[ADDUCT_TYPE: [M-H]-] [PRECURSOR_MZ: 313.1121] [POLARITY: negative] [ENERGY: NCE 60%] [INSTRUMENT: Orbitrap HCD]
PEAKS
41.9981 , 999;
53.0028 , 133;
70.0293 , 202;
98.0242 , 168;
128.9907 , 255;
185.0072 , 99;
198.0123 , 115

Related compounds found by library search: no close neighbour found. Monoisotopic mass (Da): 314.1197. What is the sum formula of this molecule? C15H20ClFN2O2. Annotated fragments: 198.0123 C9H6ClFNO-; 128.9907 C6H3ClF-; 98.0242 C4H4NO2-; 70.0293 C3H4NO-; 53.0028 C3HO-; 41.9981 CNO-. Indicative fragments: 41.9981 = cyanate. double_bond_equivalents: 6. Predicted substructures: amide; alcohol; tertiary amine; benzene ring; piperidine; aryl fluoride; aryl chloride. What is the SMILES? O=C(NC(CO)CN1CCCCC1)c1cc(F)cc(Cl)c1.
